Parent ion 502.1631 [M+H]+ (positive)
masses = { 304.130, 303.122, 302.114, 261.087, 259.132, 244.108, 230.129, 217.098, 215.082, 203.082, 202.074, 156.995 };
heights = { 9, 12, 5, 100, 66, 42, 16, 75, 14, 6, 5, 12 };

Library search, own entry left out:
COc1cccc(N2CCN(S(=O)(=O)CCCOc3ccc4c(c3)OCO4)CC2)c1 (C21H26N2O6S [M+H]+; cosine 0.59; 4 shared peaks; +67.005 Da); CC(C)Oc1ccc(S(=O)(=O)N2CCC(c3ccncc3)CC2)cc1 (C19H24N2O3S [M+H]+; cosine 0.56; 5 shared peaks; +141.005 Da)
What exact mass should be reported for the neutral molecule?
501.1570
Candidate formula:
C24H27N3O7S
Degrees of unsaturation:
13
Inferred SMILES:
c1cc(OC(C)C)ccc1S(=O)(=O)N1CCN(c2ccc(-c3ncco3)c(OCC(=O)O)c2)CC1
Give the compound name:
Asapiprant
Instrument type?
Orbitrap ID-X
Collision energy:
45% (normalized)
